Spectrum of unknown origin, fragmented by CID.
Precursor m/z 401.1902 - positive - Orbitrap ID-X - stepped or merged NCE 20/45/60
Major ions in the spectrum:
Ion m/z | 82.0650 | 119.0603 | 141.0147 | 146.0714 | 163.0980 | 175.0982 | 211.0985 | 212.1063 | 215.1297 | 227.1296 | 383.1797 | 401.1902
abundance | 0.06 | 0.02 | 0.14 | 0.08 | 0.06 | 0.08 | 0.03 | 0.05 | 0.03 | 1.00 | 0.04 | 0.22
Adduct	[M+H]+
Neutral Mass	400.1823
Precursor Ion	C20H23F2N6O+
Fragments	383.1797 C20H21F2N6+, 227.1296 C13H15N4+, 175.0982 C9H11N4+, 163.0980 C8H11N4+, 146.0714 C8H8N3+, 141.0147 C7H3F2O+, 82.0650 C5H8N+
Neutral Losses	H2O (water) to 383.1797
Formula	C20H22F2N6O
Rdbe	12
Class	Benzenoids > Benzene and substituted derivatives > Benzoic acids and derivatives
Groups	amide, primary amine, aniline nitrogen, benzene ring, pyrrolidine, pyrimidine, aryl fluoride
Smiles	CCc1c[nH]c2ncnc(N3CCC(N)(CNC(=O)c4ccc(F)cc4F)C3)c12
